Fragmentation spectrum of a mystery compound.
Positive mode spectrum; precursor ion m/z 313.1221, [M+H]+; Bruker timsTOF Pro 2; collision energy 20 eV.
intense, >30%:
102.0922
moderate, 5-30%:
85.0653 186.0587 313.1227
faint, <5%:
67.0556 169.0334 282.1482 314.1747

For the [M+H]+ case the neutral comes to 313.1221 - 1.0073 = 312.1148 Da.
Formula: C14H20N2O4S, +1.4 ppm, RDBE 6 (one of 50 candidates at 10 ppm).
Peak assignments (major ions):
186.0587 C8H12NO2S+, loss of C6H9NO2
169.0334 C8H9O2S+, loss of C6H12N2O2
102.0922 C5H12NO+, loss of C9H9NO3S
85.0653 C5H9O+, loss of C9H12N2O3S
Here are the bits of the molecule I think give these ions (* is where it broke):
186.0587 *NCc1ccc(S(C)(=O)=O)cc1
169.0334 *Cc1ccc(S(C)(=O)=O)cc1
102.0922 *NCC1CCCO1
85.0653 *CC1CCCO1
The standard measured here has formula C14H20N2O4S and structure CS(=O)(=O)c1ccc(CNC(=O)NCC2CCCO2)cc1.
